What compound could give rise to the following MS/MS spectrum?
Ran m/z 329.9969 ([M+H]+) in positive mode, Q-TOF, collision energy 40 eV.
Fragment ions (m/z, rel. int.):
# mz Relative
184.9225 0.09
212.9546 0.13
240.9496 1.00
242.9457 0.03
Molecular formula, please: C12H12BrNO5
Which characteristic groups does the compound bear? carboxylic acid, amide, benzene ring, aryl bromide
Inferred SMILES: CC(NC(=O)c1cc(Br)c2c(c1)OCCO2)C(=O)O
